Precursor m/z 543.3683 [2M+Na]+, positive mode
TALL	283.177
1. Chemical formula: C16H24N2O
2. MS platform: Bruker timsTOF Pro 2
3. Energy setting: 20/40/60 eV combined
4. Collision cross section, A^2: 235.2
